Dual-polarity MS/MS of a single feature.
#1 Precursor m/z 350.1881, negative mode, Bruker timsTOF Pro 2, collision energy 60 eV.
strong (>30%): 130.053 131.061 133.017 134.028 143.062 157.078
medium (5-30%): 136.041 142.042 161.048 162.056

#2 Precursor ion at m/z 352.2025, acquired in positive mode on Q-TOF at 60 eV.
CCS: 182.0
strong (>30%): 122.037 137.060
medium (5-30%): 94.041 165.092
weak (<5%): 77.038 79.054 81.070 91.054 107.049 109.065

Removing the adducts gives 351.1954 from 350.1881 as [M-H]-; 351.1952 from 352.2025 as [M+H]+.
formula: C21H25N3O2
fragments: from the [M-H]- precursor, 162.056 C9H8NO2-, 157.078 C10H9N2-, 143.062 C9H7N2-, 131.061 C8H7N2-, 130.053 C8H6N2-
smiles: CCOc1cc(CN2CCCC2c2nc3ccccc3[nH]2)ccc1OC
